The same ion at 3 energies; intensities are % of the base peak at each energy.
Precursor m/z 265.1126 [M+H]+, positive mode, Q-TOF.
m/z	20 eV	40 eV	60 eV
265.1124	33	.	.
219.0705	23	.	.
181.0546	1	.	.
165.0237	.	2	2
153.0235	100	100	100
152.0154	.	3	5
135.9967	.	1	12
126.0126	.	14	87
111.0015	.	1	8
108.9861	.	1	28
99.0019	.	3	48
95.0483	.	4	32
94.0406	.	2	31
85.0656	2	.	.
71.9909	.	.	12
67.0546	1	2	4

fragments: 219.0705 C10H11N4S+; 153.0235 C5H5N4S+; 135.9967 C5H2N3S+; 95.0483 C6H7O+
formula: C12H16N4OS
smiles: CCOC1CC(CSc2nc3ncncc3[nH]2)C1
